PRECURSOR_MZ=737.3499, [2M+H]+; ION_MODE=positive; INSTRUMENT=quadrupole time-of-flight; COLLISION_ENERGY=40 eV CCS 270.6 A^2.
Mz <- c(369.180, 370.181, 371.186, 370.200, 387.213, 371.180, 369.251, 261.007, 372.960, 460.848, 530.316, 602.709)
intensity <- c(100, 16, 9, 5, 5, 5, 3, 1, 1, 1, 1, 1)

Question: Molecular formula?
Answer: C19H23F3N2O2
